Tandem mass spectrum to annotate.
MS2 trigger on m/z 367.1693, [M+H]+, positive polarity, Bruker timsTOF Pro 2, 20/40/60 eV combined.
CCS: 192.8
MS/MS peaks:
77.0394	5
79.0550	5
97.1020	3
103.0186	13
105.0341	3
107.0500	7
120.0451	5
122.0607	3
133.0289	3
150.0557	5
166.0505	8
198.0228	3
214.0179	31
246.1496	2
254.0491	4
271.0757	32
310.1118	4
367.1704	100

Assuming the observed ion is [M+H]+, M is 367.1693 - 1.0073 = 366.1620 Da.
The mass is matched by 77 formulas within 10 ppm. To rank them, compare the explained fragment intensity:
C17H24FN4O2P -0.2 ppm, 100%
C16H20F2N6O2 +1.2 ppm, 100%
C18H26N2O4S +1.9 ppm, 100%
Coverage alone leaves C18H26N2O4S and C16H20F2N6O2 tied. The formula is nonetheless C18H26N2O4S (+1.9 ppm, RDBE 7).
Can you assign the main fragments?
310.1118 C15H20NO4S+, loss of C3H7N
271.0757 C11H15N2O4S+, loss of C7H12
214.0179 C8H8NO4S+, loss of C10H19N
150.0557 C8H8NO2+, loss of C10H19NO2S
120.0451 C7H6NO+, loss of C11H21NO3S
107.0500 C7H7O+, loss of C11H20N2O3S
103.0186 C7H3O+, loss of C11H24N2O3S
79.0550 C6H7+, loss of C12H20N2O4S
77.0394 C6H5+, loss of C12H22N2O4S; phenyl
Explained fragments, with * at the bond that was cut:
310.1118 *S(=O)(=O)c1cc(C(=O)NC2CCCC2(C)C)ccc1OC
271.0757 *NC(=O)c1ccc(OC)c(S(=O)(=O)NC2CC2)c1
150.0557 *NC(=O)c1ccc(OC)c(*)c1
107.0500 *c1ccc(OC)c(*)c1
Compound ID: 3-(cyclopropylsulfamoyl)-N-(2,2-dimethylcyclopentyl)-4-methoxybenzamide; molecular formula C18H26N2O4S; SMILES COc1ccc(C(=O)NC2CCCC2(C)C)cc1S(=O)(=O)NC1CC1
